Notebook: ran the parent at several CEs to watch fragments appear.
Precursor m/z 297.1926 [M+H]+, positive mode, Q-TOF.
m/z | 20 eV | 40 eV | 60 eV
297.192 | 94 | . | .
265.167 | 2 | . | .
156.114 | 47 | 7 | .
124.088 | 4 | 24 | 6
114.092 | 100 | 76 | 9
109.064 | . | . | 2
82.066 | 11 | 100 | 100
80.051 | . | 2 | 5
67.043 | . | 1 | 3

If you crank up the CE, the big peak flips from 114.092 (C6H12NO+) to 82.066 (C5H8N+).
Question: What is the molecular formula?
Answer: C14H24N4O3
Question: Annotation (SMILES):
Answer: COCCc1cc(NC(=O)C2CC(OC)CN2C)n(C)n1
Question: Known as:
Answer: (2S,4S)-4-methoxy-N-[3-(2-methoxyethyl)-1-methyl-1H-pyrazol-5-yl]-1-methylpyrrolidine-2-carboxamide
